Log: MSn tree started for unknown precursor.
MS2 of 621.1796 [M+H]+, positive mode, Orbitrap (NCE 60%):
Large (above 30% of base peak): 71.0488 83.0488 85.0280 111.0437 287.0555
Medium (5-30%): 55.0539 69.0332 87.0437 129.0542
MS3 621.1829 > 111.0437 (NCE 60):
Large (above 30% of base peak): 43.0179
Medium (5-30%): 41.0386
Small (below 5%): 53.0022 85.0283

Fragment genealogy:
C29H33O15+ -(C23H26O13)-> C6H7O2+
Best-fit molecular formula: C29H32O15. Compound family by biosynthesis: Shikimates and Phenylpropanoids; Flavonoids. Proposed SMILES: CC(=O)OC1C(O)C(C)OC(Oc2c(-c3ccc(O)cc3)oc3cc(OC4OC(C)C(O)C(O)C4O)cc(O)c3c2=O)C1O. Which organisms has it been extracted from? Psacalium megaphyllum.
